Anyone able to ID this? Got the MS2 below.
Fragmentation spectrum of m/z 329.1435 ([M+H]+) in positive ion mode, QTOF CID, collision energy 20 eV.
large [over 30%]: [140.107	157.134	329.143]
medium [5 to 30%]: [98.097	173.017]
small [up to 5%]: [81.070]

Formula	C16H22ClFN2O2
Smiles	CC(=O)NC1CCC(NC(CO)c2ccc(Cl)c(F)c2)CC1
